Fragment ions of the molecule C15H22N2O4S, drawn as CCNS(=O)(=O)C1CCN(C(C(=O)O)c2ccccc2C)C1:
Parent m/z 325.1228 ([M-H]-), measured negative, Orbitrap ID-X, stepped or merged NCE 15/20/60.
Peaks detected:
below 5%: 325.1230
5-30%: 63.9620, 108.0120
above 30% of base peak: 64.9698, 281.1327
